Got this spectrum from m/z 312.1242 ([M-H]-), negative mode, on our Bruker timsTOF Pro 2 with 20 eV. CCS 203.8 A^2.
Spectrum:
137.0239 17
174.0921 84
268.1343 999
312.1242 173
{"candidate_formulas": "C18H19NO4 (+0.2 ppm), C10H21ClFN5O3 (-0.7 ppm), C11H25ClN3O3P (-2.3 ppm), C15H20FNO5 (-3.4 ppm); 37 CHNOPSFCl formulas within 10 ppm", "formula": "C18H19NO4", "fragments": "268.1343 C17H18NO2-, 174.0921 C11H12NO-", "rdbe": "10", "groups": "carboxylic acid, amide, benzene ring, furan", "smiles": "CN(Cc1cc(C(=O)O)c(C)o1)C(=O)c1ccc2c(c1)CCC2"}
